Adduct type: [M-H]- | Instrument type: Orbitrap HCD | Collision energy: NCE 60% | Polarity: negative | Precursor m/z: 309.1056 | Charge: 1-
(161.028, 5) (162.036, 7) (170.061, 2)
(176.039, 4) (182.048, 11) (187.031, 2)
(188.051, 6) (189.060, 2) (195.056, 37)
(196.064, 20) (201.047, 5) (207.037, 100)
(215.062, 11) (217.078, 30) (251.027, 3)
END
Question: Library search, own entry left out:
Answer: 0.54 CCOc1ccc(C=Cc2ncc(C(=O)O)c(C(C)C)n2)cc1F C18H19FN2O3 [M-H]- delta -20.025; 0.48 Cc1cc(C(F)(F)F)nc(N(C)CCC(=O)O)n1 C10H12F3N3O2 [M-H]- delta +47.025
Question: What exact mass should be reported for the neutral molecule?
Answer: 310.1129
Question: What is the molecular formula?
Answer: C15H16F2N2O3
Question: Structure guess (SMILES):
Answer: CCCNc1c(F)cc2c(=O)c(C(=O)O)cn(CC)c2c1F
